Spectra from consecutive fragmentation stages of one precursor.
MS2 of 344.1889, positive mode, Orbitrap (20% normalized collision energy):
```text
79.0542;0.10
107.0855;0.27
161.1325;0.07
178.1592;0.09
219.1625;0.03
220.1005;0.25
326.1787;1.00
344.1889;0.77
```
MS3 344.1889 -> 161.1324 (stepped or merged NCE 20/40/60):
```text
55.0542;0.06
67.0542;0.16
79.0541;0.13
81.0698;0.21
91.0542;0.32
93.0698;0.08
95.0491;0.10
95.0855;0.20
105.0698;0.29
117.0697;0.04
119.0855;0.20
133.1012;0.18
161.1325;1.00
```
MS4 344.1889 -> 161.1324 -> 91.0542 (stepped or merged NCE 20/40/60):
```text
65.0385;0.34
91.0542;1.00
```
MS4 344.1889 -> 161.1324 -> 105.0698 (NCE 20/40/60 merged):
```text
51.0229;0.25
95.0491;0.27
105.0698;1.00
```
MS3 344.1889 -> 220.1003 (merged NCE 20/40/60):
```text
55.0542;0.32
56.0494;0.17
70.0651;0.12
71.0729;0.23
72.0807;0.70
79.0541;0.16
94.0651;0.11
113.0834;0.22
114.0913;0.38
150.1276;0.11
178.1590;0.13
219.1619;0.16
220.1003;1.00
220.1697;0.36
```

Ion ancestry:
C17H30NO4S+ -(C5H13NO4S)-> C12H17+ -(C5H10)-> C7H7+
C17H30NO4S+ -(C5H13NO4S)-> C12H17+ -(C4H8)-> C8H9+
C17H30NO4S+ -(C8H12O)-> C9H18NO3S+
{"adduct": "[M+H]+", "formula": "C17H29NO4S", "smiles": "CC(C)S(=O)(=O)CC(=O)N1CC(C)(C)OC2(CC3CCC2C3)C1"}
